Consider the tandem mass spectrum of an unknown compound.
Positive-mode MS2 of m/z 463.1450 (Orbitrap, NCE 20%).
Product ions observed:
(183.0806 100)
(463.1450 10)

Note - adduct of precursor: [M+H]+
Formula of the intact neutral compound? C21H20F6N2O3
How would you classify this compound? Benzenoids > Benzene and substituted derivatives > Diphenylethers
Substructure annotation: tertiary amine, carbamate, benzene ring, piperazine, trifluoromethyl
Structure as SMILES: O=C(OC(C(F)(F)F)C(F)(F)F)N1CCN(Cc2cccc(Oc3ccccc3)c2)CC1
